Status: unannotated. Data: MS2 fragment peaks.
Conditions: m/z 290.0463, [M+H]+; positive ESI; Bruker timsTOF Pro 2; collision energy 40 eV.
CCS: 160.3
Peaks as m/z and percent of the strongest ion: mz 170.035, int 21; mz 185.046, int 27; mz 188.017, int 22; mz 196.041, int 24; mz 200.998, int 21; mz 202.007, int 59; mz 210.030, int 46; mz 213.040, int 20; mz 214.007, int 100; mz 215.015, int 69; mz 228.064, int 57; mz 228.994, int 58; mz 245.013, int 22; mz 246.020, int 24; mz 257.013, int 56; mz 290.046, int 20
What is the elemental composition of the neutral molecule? C12H10F3NO2S. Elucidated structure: COc1nsc(CO)c1-c1cccc(C(F)(F)F)c1. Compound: {3-methoxy-4-[3-(trifluoromethyl)phenyl]-1,2-thiazol-5-yl}methanol.
